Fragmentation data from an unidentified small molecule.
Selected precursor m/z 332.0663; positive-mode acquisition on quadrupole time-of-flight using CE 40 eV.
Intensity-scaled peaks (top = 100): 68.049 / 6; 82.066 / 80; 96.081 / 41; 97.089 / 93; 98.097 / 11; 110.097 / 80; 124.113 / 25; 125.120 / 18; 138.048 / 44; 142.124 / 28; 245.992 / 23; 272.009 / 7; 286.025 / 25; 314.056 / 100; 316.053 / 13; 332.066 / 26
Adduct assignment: [M+H]+. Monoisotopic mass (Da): 331.0583. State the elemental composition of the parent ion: C14H20BrFNO2+. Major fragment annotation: 314.056 C14H18BrFNO+, 138.048 C8H7FO+, 110.097 C7H12N+, 97.089 C6H11N+, 82.066 C5H8N+. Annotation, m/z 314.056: C14H18BrFNO+. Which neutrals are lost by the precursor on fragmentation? H2O (water) to 314.056. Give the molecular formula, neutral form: C14H19BrFNO2. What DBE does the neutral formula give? 5. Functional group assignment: alcohol, tertiary amine, benzene ring, piperidine, aryl fluoride, aryl bromide. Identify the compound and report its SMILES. CC1CN(CCOc2cc(F)cc(Br)c2)CCC1O.
